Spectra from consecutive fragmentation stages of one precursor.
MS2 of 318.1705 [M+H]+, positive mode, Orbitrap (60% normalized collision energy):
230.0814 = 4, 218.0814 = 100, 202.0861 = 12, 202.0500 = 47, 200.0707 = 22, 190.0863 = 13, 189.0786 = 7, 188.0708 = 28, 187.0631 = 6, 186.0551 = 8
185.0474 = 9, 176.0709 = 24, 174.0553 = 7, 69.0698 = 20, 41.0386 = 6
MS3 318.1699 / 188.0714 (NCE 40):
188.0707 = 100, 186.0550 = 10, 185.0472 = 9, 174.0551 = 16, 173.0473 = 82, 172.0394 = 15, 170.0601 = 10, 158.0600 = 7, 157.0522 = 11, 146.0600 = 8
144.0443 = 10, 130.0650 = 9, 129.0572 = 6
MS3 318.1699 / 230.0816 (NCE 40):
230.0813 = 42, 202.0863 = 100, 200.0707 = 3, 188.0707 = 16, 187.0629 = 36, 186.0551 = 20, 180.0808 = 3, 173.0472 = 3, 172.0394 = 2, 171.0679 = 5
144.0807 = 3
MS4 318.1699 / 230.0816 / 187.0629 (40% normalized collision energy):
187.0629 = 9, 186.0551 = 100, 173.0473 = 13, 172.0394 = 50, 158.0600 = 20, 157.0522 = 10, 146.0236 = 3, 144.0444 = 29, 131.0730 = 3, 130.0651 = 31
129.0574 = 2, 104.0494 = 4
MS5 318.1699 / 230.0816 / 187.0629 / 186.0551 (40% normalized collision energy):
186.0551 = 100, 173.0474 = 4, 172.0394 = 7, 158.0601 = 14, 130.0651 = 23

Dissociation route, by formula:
C18H24NO4+, minus C7H14O2 gives C11H10NO2+
C18H24NO4+, minus C5H12O gives C13H12NO3+, minus C2H3O gives C11H9NO2+, minus H gives C11H8NO2+
{"formula": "C18H23NO4", "class": "Furopyridines", "smiles": "COc1c2c(nc3occc13)C(CC=C(C)C)(OC)C(O)CC2", "name": "Haplophyllidine", "reported_from": "Haplophyllum acutifolium"}
